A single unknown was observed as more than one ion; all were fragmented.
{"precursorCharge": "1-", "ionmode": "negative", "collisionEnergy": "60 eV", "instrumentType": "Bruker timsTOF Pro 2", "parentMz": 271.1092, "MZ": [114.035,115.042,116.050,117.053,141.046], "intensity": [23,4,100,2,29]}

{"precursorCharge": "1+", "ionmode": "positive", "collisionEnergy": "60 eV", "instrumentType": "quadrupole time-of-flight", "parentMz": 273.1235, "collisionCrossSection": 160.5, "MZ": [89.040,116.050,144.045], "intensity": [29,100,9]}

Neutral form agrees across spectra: 272.1165 from 271.1092 as [M-H]-; 272.1162 from 273.1235 as [M+H]+.
formula	C15H16N2O3
fragments	from the [M-H]- precursor, 141.046 C9H5N2-; 116.050 C8H6N-; 114.035 C8H4N-
smiles	O=C(O)CC1CCCN1C(=O)c1cccc2cc[nH]c12
